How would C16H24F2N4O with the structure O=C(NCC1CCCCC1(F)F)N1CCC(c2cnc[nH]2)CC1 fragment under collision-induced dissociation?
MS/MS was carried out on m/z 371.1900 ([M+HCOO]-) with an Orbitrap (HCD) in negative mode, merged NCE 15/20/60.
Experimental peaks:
150.103,100 [C8H12N3-] / 325.184,62 [C16H23F2N4O-] / 44.998,50
148.087,3 [C8H10N3-] / 371.190,3
